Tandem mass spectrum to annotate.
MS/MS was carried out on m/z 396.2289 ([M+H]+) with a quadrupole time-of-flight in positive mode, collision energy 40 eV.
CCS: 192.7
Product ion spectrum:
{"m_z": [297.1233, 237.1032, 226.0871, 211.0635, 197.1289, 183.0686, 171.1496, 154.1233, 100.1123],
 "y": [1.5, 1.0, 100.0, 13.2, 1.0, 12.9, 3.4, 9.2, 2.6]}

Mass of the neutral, [M+H]+ basis: 396.2289 - 1.0073 = 395.2216 Da
Accurate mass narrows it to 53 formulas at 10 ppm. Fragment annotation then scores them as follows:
C23H29N3O3 +1.9 ppm, 99%
C13H27F2N9O3 +2.9 ppm, 81%
C18H30ClN7O +4.0 ppm, 90%
C17H30N7O2P +4.5 ppm, 30%
C16H26FN9O2 +5.8 ppm, 30%
Chosen: C23H29N3O3. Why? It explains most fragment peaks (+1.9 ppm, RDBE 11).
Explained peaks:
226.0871 C14H12NO2+, loss of C9H18N2O
211.0635 C13H9NO2+, loss of C10H21N2O
183.0686 C12H9NO+, loss of C11H21N2O2
171.1496 C9H19N2O+, loss of C14H11NO2
154.1233 C9H16NO+, loss of C14H14N2O2
Bond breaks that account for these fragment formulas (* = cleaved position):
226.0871 *C(=O)c1ccccc1Nc1ccc(OC)cc1
211.0635 *Oc1ccc(Nc2ccccc2C(*)=O)cc1
183.0686 *Oc1ccc(Nc2ccccc2*)cc1
171.1496 *NCCC(=O)N1CCCCCC1
The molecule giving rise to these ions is COc1ccc(Nc2ccccc2C(=O)NCCC(=O)N2CCCCCC2)cc1 (C23H29N3O3).
